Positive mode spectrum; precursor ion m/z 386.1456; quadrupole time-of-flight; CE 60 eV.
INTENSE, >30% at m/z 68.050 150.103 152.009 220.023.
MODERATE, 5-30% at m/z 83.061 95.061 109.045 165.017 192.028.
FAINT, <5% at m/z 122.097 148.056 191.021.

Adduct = [M+H]+
Neutral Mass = 385.1373
Candidate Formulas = C20H26Cl2FNO (+2.0 ppm), C12H24ClF4N3O4 (-2.1 ppm), C19H20FN5OS (+2.8 ppm), C22H19N5S (+5.7 ppm), C19H23F3NO2P (-9.2 ppm); 105 CHNOPSFCl formulas within 10 ppm
Formula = C19H20FN5OS
Rdbe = 12
Smiles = CCc1nc2n(n1)CCCC2NC(=O)c1csc(Cc2cccc(F)c2)n1
